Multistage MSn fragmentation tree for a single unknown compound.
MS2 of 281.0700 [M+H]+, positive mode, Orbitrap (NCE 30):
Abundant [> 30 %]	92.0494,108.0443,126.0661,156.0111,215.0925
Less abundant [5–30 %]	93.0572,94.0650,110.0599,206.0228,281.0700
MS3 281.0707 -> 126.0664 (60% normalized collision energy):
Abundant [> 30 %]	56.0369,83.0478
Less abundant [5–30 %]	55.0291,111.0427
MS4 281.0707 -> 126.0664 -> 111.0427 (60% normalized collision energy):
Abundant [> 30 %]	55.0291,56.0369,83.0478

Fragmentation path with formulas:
C11H13N4O3S+ -(C6H5NO2S)-> C5H8N3O+ -(CH3)-> C4H5N3O+
Question: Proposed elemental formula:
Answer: C11H12N4O3S
Question: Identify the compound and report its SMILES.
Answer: COc1cnc(NS(=O)(=O)c2ccc(N)cc2)nc1
Question: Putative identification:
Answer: sulfameter
